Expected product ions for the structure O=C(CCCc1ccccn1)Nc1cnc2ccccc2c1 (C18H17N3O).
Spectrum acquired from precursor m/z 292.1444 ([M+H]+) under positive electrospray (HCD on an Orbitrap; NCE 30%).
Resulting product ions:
- abundant (>30%): 120.080, 148.075
- less abundant (5-30%): 145.076
